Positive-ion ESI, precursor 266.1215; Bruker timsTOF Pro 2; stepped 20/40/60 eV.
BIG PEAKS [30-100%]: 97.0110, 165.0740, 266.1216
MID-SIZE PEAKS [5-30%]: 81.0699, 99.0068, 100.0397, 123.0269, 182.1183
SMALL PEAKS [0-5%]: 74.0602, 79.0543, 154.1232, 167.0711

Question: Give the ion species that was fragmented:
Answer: [M+H]+
Question: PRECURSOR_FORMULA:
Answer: C14H20NO2S+
Question: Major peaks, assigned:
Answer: 182.1183 C10H16NO2+, 165.0740 C10H13S+, 123.0269 C7H7S+, 100.0397 C4H6NO2+, 97.0110 C5H5S+, 81.0699 C6H9+, 79.0543 C6H7+
Question: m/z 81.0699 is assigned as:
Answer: C6H9+
Question: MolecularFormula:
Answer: C14H19NO2S
Question: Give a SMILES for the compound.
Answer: O=C(N1CC(O)C1)C1(c2cccs2)CCCCC1
